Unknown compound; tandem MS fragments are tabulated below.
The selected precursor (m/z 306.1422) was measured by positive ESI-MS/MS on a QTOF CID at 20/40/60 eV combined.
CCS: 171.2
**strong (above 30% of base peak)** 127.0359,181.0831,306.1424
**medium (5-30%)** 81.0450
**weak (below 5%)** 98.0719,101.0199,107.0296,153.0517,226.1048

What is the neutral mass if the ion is [M+H]+? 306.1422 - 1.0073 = 305.1349 Da.
Candidates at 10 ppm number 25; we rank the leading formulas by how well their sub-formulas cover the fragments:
C13H18F3N3O2 -0.6 ppm, 100%
C16H17F2N3O +3.1 ppm, 100%
C9H14F3N9 +8.2 ppm, 100%
Coverage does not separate C16H17F2N3O from C9H14F3N9; the formula is C16H17F2N3O (+3.1 ppm, RDBE 9).
Interpretation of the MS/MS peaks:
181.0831 C11H11F2+, loss of C5H7N3O
127.0359 C7H5F2+, loss of C9H13N3O
81.0450 C4H5N2+, loss of C12H13F2NO
Putative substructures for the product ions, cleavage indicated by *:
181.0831 *C1(c2ccc(F)cc2F)CCCC1
81.0450 *Cc1ncc[nH]1
Structure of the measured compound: 1-(2,4-difluorophenyl)-N-[(1H-imidazol-2-yl)methyl]cyclopentane-1-carboxamide, C16H17F2N3O, O=C(NCc1ncc[nH]1)C1(c2ccc(F)cc2F)CCCC1.
